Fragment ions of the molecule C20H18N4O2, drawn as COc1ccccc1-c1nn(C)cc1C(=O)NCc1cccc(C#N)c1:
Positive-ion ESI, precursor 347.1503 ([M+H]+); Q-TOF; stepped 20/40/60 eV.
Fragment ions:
BEGIN PEAKS
116.0507 / 8;
174.0795 / 16;
187.0873 / 10;
189.1028 / 17;
200.0589 / 55;
215.0821 / 100;
347.1505 / 6
END PEAKS
CCS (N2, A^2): 188.7
